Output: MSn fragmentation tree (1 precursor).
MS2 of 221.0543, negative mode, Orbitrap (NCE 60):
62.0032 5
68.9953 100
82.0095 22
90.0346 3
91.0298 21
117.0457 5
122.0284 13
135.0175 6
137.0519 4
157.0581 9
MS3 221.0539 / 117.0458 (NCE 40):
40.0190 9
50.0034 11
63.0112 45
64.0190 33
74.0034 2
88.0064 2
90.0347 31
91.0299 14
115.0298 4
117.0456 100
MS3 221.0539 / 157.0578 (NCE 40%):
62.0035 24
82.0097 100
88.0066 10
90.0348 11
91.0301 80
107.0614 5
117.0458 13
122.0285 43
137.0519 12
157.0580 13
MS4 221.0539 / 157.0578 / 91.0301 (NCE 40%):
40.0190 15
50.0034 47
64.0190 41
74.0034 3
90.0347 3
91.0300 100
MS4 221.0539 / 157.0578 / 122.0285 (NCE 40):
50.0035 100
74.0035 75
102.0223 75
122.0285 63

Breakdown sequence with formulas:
C8H8F3N2O2-, minus CH3F3O2 gives C7H5N2-
C8H8F3N2O2-, minus CHFO2 gives C7H7F2N2-, minus C2H4F2 gives C5H3N2-
C8H8F3N2O2-, minus CHFO2 gives C7H7F2N2-, minus CH4F gives C6H3FN2-
{"adduct": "[M-H]-", "formula": "C8H9F3N2O2", "smiles": "CCC(C(=O)O)n1ccc(C(F)(F)F)n1"}
